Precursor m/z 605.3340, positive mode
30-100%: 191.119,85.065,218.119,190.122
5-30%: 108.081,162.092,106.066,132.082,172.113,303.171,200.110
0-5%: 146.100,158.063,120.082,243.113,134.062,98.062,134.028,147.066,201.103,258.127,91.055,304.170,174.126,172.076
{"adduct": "[2M+H]+", "formula": "C17H22N2O3", "fragments": "218.119 C13H16NO2+; 191.119 C11H15N2O+; 190.122 C12H16NO+; 162.092 C10H12NO+; 132.082 C9H10N+; 108.081 C7H10N+; 106.066 C7H8N+; 85.065 C5H9O+", "groups": "amide, lactam, benzene ring", "smiles": "CC1(C(=O)Nc2cccc(CN3CCCC3=O)c2)CCCO1", "instrument": "Bruker timsTOF Pro 2", "collision_energy": "60 eV", "ccs": "235.1"}
